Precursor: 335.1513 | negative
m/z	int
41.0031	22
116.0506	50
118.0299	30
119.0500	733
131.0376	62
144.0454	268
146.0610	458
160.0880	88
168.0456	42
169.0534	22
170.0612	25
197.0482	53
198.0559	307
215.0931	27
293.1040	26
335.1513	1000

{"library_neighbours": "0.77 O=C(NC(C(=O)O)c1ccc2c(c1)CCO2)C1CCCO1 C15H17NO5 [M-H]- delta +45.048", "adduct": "[M-H]-", "formula": "C19H20N4O2", "groups": "amide, phenol, benzene ring, pyridine, pyrazole", "smiles": "CC(C)n1ncc2cc(C(=O)N3CCc4ccc(O)cc4C3)cnc21", "instrument": "Orbitrap ID-X, MSn scans merged into one pseudo-MS2", "collision_energy": "stepped or merged NCE 20/40/45/60"}
